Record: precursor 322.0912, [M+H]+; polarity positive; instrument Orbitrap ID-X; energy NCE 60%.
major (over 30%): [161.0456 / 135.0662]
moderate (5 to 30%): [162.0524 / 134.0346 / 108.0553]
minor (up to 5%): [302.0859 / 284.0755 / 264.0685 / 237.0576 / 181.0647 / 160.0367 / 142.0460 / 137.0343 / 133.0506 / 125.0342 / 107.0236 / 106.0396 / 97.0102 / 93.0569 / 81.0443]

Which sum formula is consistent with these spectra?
C14H10F3N5O
Degrees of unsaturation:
11
Deduced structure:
O=C(Nc1cccc(C(F)(F)F)c1)Nc1cccn2ncnc12
Compound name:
3-{[1,2,4]TRIAZOLO[1,5-A]PYRIDIN-8-YL}-1-[3-(TRIFLUOROMETHYL)PHENYL]UREA
